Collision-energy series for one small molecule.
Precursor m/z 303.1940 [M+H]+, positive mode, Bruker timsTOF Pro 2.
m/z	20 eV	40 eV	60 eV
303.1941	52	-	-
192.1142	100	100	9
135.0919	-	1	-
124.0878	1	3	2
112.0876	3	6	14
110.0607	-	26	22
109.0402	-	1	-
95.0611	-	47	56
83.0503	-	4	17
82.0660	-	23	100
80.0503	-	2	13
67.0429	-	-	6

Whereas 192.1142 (C10H14N3O+) is the most intense fragment under gentle conditions, 82.0660 (C5H8N+) prevails under harsh ones.
FRAGMENTS	192.1142 C10H14N3O+; 112.0876 C5H10N3+; 95.0611 C5H7N2+; 82.0660 C5H8N+; 80.0503 C5H6N+
FORMULA	C15H22N6O
SMILES	Cn1c(CC)nnc1CN1CCC(c2nc(C3CC3)no2)C1
